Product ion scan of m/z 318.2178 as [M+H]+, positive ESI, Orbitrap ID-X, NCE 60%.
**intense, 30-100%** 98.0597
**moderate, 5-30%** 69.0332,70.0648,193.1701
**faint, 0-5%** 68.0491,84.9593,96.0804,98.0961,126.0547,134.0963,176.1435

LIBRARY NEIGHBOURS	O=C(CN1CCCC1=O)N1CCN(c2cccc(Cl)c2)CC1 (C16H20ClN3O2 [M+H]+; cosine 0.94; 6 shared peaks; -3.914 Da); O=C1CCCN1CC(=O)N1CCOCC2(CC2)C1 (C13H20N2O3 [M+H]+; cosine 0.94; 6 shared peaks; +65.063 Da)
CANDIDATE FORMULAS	C18H27N3O2 (+0.6 ppm), C11H27N9S (-1.5 ppm), C8H25F2N9O2 (+1.9 ppm), C13H27F4N3O (+4.7 ppm); 7 CHNOPSFCl formulas within 5 ppm
FORMULA	C18H27N3O2
FRAGMENTS	193.1701 C12H21N2+, 98.0961 C6H12N+, 98.0597 C5H8NO+, 70.0648 C4H8N+, 69.0332 C4H5O+
DIAGNOSTIC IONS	70.0648 = pyrrolinium (proline/pyrrolidine immonium)
GROUPS	amide; lactam
SMILES	O=C1CCCN1CC(=O)N1N=C2CCCCC2C12CCCCC2
